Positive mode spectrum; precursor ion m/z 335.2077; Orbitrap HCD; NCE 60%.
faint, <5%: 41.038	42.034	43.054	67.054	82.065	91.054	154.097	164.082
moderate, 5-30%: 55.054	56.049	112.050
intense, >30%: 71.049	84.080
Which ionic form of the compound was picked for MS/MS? [M+H]+
Formulas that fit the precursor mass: C17H26N4O3 (-0.2 ppm), C10H26N10OS (-2.3 ppm), C11H27N8O2P (+2.9 ppm), C12H26F4N4O2 (+3.7 ppm), C16H30O7 (+3.8 ppm); 10 CHNOPSFCl formulas within 5 ppm
Determine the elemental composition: C17H26N4O3
Annotate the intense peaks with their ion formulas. 112.050 C4H6N3O+; 84.080 C5H10N+; 71.049 C4H7O+; 67.054 C5H7+; 56.049 C3H6N+; 55.054 C4H7+; 43.054 C3H7+; 41.038 C3H5+
What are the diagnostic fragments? 84.080 = tetrahydropyridinium (piperidine type)
IHD? 7
Tentative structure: CCCOc1nccnc1NC1CCN(C(=O)C2CCCO2)CC1
What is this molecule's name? N-[1-(OXOLANE-2-CARBONYL)PIPERIDIN-4-YL]-3-PROPOXYPYRAZIN-2-AMINE
